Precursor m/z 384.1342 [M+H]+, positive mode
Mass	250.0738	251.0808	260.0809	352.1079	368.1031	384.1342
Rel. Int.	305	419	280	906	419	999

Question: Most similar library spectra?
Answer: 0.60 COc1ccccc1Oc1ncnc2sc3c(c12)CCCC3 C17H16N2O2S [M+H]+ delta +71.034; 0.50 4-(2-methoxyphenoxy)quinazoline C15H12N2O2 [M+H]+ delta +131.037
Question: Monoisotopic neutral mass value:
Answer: 383.1270
Question: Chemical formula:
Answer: C23H17N3O3
Question: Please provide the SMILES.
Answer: COc1cccc(N=c2oc3cc(O)ccc3cc2-c2nc3ccccc3[nH]2)c1
Question: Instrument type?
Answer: Orbitrap ID-X
Question: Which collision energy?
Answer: stepped or merged NCE 20/60
